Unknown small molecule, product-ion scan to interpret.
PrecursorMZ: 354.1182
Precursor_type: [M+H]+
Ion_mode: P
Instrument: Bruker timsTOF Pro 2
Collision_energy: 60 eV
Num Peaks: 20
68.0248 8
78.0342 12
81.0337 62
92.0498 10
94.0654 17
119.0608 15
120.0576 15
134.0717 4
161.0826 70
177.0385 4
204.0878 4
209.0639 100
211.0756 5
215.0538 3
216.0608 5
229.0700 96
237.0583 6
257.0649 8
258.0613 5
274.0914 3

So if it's [M+H]+, the molecule itself is 354.1182 - 1.0073 = 353.1109 Da.
Of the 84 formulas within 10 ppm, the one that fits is C15H14F3N5O2 (+2.7 ppm, RDBE 10).
Breaking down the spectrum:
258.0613 C9H7F3N5O+, loss of C6H8O
257.0649 C10H8F3N4O+, loss of C5H7NO
237.0583 C10H7F2N4O+, loss of C5H8FNO
229.0700 C9H8F3N4+, loss of C6H7NO2
161.0826 C8H9N4+, loss of C7H6F3NO2
94.0654 C6H8N+, loss of C9H7F3N4O2
92.0498 C6H6N+, loss of C9H9F3N4O2
81.0337 C5H5O+, loss of C10H10F3N5O
78.0342 C5H4N+, loss of C10H11F3N4O2
Our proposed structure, Cc1nc2nc(C(F)(F)F)nn2c(C)c1CC(=O)NCc1ccco1, matches the formula C15H14F3N5O2.
Closely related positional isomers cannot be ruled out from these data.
